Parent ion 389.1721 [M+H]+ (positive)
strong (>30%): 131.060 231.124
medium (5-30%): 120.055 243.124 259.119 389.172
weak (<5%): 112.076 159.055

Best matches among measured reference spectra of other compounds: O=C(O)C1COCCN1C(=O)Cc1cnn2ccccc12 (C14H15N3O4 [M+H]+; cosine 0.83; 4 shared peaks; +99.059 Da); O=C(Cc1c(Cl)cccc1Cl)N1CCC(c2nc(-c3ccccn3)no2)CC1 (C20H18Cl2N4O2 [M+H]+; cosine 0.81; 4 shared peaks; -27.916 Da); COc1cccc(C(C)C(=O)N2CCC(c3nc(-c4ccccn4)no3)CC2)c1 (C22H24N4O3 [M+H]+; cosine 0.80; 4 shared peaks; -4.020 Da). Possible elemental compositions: C21H20N6O2 (+0.1 ppm), C13H21F5N6O2 (+0.5 ppm), C19H29ClO6 (-1.1 ppm), C15H27F3N2O4S (+1.2 ppm), C10H22F6N6O3 (-2.4 ppm); 54 CHNOPSFCl formulas within 5 ppm. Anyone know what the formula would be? C21H20N6O2. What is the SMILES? O=C(Cn1ncc2ccccc21)N1CCC(c2nc(-c3ccccn3)no2)CC1. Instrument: Orbitrap ID-X. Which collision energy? 30% (normalized).
